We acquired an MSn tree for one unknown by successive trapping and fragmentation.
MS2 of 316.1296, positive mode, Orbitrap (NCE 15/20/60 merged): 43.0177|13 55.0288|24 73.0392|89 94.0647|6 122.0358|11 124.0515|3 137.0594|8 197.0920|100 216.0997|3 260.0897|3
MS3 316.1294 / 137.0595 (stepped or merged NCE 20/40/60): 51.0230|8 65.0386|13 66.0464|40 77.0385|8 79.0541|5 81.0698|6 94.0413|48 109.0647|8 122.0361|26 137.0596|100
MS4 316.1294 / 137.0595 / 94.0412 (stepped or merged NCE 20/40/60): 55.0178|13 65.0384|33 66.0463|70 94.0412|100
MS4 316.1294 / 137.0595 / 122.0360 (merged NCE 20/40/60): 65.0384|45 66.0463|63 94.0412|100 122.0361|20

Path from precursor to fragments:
C16H18N3O4+, minus C8H9N3O2 gives C8H9O2+, minus C2H3O gives C6H6O+
C16H18N3O4+, minus C8H9N3O2 gives C8H9O2+, minus CH3 gives C7H6O2+
ADDUCT	[M+H]+
FORMULA	C16H17N3O4
SMILES	COc1ccccc1OCC(=O)NNC(=O)Nc1ccccc1
